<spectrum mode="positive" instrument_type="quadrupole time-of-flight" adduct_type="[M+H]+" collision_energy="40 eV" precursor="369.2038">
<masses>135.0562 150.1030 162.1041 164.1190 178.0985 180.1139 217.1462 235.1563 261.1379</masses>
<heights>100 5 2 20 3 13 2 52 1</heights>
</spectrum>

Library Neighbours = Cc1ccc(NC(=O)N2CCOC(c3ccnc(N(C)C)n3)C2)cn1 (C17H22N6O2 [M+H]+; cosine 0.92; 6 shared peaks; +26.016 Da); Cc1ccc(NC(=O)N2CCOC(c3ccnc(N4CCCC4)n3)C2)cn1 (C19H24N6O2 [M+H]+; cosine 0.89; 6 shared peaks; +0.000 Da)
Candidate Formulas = C19H24N6O2 (+1.2 ppm), C15H30ClFN4O3 (-6.9 ppm), C11H25FN8O5 (+9.0 ppm), C18H31ClF2O3 (+9.6 ppm); 54 CHNOPSFCl formulas within 10 ppm
Formula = C19H24N6O2
Precursor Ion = C19H25N6O2+
Fragments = 235.1563 C12H19N4O+, 180.1139 C9H14N3O+, 178.0985 C9H12N3O+, 164.1190 C9H14N3+, 150.1030 C8H12N3+, 135.0562 C7H7N2O+
Rdbe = 11
Smiles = Cc1cc(NC(=O)N2CCOC(c3ccnc(N4CCCC4)n3)C2)ccn1
